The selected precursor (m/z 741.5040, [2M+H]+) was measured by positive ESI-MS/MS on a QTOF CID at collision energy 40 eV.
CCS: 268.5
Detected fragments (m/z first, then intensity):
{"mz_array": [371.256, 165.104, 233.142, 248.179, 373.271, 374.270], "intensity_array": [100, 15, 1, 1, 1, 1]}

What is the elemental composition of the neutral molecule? C20H30N6O. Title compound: N-{1-[1-(butan-2-yl)-5-methyl-1H-pyrazole-4-carbonyl]piperidin-4-yl}-N,6-dimethylpyridazin-3-amine. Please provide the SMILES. C(=O)(c1cnn(C(C)CC)c1C)N1CCC(N(C)c2ccc(C)nn2)CC1.
